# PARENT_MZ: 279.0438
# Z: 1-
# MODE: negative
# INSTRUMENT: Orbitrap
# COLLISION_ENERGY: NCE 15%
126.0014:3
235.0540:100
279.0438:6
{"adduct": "[M-H]-", "formula": "C12H12N2O4S", "fragments": "235.0540 C11H11N2O2S-, 126.0014 C5H4NOS-", "smiles": "C(=O)(O)c1ccc(C(=O)NCc2c(C)noc2C)s1", "name": "5-{[(3,5-dimethyl-1,2-oxazol-4-yl)methyl]carbamoyl}thiophene-2-carboxylic acid"}
